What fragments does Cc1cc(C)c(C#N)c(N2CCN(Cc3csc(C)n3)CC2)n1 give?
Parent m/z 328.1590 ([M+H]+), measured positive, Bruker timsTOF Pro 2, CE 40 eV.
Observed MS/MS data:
70.995  26,
112.022  100,
147.092  2,
148.087  6,
155.064  2,
172.088  2,
173.095  2,
174.103  67,
186.103  4,
200.119  5,
215.130  4
CCS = 184.4
